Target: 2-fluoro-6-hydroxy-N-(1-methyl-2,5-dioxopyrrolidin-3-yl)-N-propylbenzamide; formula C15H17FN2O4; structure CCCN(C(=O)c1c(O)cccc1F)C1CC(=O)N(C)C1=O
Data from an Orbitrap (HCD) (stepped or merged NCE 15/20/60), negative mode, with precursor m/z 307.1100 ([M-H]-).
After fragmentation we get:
91.018 12
111.025 84
196.077 100
227.082 3
228.090 3
287.103 8
